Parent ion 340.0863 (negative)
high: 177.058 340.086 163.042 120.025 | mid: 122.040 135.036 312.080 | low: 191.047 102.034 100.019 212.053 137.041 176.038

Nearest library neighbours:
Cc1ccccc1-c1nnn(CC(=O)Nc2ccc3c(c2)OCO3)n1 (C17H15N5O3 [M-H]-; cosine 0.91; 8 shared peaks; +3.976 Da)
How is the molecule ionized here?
[M-H]-
Which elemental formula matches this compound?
C16H12FN5O3
Main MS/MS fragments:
177.058 C8H6FN4-; 163.042 C7H4FN4-
Propose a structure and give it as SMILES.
C(C(=O)Nc1ccc2c(c1)OCO2)n1nnc(-c2ccc(F)cc2)n1
Which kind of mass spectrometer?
Bruker timsTOF Pro 2
CE:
20 eV
CCS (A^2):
184.6
